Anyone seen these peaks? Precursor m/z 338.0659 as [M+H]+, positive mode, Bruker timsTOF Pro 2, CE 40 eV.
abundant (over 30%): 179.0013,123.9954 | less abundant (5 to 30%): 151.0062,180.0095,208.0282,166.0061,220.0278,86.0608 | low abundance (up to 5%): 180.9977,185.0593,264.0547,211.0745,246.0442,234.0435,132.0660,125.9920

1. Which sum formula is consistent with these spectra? C13H12ClN5O4
2. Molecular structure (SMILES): O=C(O)C1CN(C(=O)c2cc(Cl)ccc2-n2cnnn2)CCO1
